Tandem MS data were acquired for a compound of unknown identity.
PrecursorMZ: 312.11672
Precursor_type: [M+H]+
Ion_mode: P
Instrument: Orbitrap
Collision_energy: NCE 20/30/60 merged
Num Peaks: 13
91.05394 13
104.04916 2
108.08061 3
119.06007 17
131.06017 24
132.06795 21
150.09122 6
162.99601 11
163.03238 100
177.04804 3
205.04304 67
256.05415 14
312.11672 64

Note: [M+H]+ assumed; M = 312.11672 - 1.0073 = 311.1094 Da.
Got 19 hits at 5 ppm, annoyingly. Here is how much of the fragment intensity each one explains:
C17H17N3OS +0.7 ppm, 100%
C16H19ClFNO2 +2.0 ppm, 78%
C14H18FN3O2S -3.0 ppm, 95%
Fragment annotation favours C17H17N3OS, with a +0.7 ppm error and RDBE of 11.
Peak-by-peak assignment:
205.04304 C10H9N2OS+, loss of C7H9N
177.04804 C9H9N2S+, loss of C8H9NO
163.03238 C8H7N2S+, loss of C9H11NO
150.09122 C9H12NO+, loss of C8H6N2S
132.06795 C8H8N2+, loss of C9H10NOS
131.06017 C8H7N2+, loss of C9H11NOS
119.06007 C7H7N2+, loss of C10H11NOS
108.08061 C7H10N+, loss of C10H8N2OS
91.05394 C7H7+, loss of C10H11N3OS; benzyl/tropylium
Which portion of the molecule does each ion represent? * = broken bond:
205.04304 *C(=O)CSCc1nc2ccccc2[nH]1
177.04804 *CSCc1nc2ccccc2[nH]1
163.03238 *SCc1nc2ccccc2[nH]1
150.09122 *CC(=O)NCc1ccccc1
Output: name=2-[(1H-benzimidazol-2-ylmethyl)sulfanyl]-N-benzylacetamide; formula=C17H17N3OS; smiles=O=C(CSCc1nc2ccccc2[nH]1)NCc1ccccc1
